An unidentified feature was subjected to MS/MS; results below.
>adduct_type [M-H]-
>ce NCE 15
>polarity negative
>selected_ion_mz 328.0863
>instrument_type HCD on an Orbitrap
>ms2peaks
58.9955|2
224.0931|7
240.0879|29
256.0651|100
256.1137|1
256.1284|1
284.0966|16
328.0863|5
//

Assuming [M-H]-, what neutral mass results? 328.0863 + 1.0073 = 329.0936 Da.
Formula: C15H15N5O2S, -3.2 ppm, RDBE 11 (one of 30 candidates at 5 ppm).
Fragment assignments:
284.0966 C14H14N5S-, loss of carbon dioxide (CO2)
256.0651 C12H10N5S-, loss of C3H4O2
224.0931 C12H10N5-, loss of C3H4O2S
Identified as CC(Sc1nc2c(N)ncnc2n1Cc1ccccc1)C(=O)O (molecular formula C15H15N5O2S).
Other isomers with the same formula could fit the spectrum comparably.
